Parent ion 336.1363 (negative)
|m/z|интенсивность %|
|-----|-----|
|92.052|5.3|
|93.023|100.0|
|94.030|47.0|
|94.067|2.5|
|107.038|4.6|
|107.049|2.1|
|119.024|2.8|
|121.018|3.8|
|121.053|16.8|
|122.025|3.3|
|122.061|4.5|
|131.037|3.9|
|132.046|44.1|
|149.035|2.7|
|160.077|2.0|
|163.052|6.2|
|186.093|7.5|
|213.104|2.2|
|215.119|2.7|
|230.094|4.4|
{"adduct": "[M-H]-", "neutral_mass": "337.1426", "formula": "C19H19N3O3", "smiles": "Cc1cccc2nc(C3CCN(C(=O)c4ccc(O)cn4)CC3)oc12", "name": "6-[4-(7-methyl-1,3-benzoxazol-2-yl)piperidine-1-carbonyl]pyridin-3-ol", "instrument": "Bruker timsTOF Pro 2", "collision_energy": "60 eV", "ccs": "194.5"}
